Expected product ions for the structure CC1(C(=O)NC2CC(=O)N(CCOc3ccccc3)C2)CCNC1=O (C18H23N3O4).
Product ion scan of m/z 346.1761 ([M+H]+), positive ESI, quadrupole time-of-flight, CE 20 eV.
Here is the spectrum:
DOMINANT, > 30 %: 110.061 [C6H8NO+]; 204.102 [C12H14NO2+]; 346.177 [C18H24N3O4+]. INTERMEDIATE, 5–30 %: 143.082 [C6H11N2O2+]; 252.135 [C12H18N3O3+].
